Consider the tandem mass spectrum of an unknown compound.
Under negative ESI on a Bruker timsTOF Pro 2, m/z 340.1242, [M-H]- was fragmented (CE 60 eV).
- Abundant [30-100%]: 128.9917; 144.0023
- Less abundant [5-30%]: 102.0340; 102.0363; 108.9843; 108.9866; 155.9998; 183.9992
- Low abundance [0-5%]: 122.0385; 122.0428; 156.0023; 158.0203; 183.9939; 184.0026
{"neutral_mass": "341.1306", "precursor_ion": "C16H20ClFN3O2-", "fragments": "183.9992 C8H4ClFNO-; 144.0023 C6H4ClFN-; 128.9917 C6H3ClF-; 108.9843 C6H2Cl-; 102.0340 C7H4N-", "formula": "C16H21ClFN3O2", "rdbe": "7", "groups": "amide, aniline nitrogen, benzene ring, piperidine, aryl fluoride, aryl chloride", "smiles": "CC(NC(=O)CNc1ccc(Cl)c(F)c1)C(=O)N1CCCCC1", "name": "2-[(4-chloro-3-fluorophenyl)amino]-N-[1-oxo-1-(piperidin-1-yl)propan-2-yl]acetamide"}
